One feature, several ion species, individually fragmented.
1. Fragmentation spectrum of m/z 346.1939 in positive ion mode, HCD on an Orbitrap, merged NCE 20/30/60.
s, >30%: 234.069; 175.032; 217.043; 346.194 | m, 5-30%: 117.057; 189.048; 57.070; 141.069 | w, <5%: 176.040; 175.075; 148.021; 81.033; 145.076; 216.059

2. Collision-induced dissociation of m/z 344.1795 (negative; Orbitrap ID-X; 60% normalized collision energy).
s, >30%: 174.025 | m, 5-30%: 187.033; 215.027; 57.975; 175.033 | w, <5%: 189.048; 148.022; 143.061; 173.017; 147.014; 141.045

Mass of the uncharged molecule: 345.1866 from 346.1939 as [M+H]+, 345.1868 from 344.1795 as [M-H]-.
{"formula": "C19H27N3OS", "fragments": "from the [M+H]+ precursor, 234.069 C11H12N3OS+; 217.043 C11H9N2OS+; 189.048 C10H9N2S+; 175.032 C9H7N2S+; 57.070 C4H9+", "smiles": "CC(C)(C)CC(C)(C)NC(=O)CSc1ncc(-c2ccccc2)[nH]1"}
